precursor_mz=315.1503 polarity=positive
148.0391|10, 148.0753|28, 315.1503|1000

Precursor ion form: [M+H]+
Empirical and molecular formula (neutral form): C18H19FN2O2
Precursor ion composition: C18H20FN2O2+
Calc. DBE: 10
Predicted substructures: amide; benzene ring; pyridine; aryl fluoride
Suggested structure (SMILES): Cc1ccc(CNC(=O)C2CCOC2c2ccncc2)cc1F
Instrument: Orbitrap ID-X
Energy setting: NCE 15
